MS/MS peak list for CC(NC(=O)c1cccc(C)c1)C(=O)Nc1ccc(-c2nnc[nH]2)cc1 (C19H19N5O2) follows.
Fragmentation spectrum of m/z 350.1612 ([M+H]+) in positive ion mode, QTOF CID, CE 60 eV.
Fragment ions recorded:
(187.0986, 5) <C10H11N4+>; (161.0827, 17) <C8H9N4+>; (160.0876, 3); (134.0717, 15); (119.0494, 78) <C8H7O+>; (118.0532, 3); (107.0605, 3); (91.0542, 100) <C7H7+>
